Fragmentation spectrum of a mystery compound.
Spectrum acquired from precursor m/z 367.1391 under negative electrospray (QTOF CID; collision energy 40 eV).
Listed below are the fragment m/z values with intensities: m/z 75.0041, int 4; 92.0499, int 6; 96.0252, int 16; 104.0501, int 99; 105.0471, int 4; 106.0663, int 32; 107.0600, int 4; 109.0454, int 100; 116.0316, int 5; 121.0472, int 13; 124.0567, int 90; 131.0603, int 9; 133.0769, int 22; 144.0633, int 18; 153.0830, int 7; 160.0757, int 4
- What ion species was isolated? [M-H]-
- Elemental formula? C17H19F3N4O2
- Please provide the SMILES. O=C(O)c1nnn(C2CCN(CCc3cccc(F)c3)CC2)c1C(F)F
- Compound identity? 5-(difluoromethyl)-1-{1-[2-(3-fluorophenyl)ethyl]piperidin-4-yl}-1H-1,2,3-triazole-4-carboxylic acid
